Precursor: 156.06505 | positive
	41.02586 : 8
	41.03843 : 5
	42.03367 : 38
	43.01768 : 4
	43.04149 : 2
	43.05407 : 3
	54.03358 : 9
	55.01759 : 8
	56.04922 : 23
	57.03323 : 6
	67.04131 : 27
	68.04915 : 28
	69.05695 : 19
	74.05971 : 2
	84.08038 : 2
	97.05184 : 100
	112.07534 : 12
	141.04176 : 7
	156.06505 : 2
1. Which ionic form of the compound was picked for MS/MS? [M+H]+
2. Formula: C7H9NO3
3. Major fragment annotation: 141.04176 C6H7NO3+, 112.07534 C6H10NO+, 97.05184 C5H7NO+, 69.05695 C4H7N+, 68.04915 C4H6N+, 67.04131 C4H5N+, 56.04922 C3H6N+, 54.03358 C3H4N+
4. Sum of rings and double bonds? 4
5. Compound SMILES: CCc1nc(C)c(C(=O)O)o1
6. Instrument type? Orbitrap ID-X
7. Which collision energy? NCE 60
